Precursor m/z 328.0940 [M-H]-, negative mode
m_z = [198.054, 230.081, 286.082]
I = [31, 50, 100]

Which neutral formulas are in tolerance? C16H15N3O5 (+0.3 ppm), C13H16FN3O6 (-3.2 ppm), C9H18ClF2N7S (+3.6 ppm), C19H14F3NO (-4.5 ppm); 30 CHNOPSFCl formulas within 5 ppm
Proposed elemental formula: C16H15N3O5
Index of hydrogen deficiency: 11
Identify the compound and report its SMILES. O=C(OC)C1=NN(C(C)=O)C2C(=O)N(c3cccc(C)c3)C(=O)C12
MS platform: Orbitrap ID-X
Which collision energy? merged NCE 15/20/60
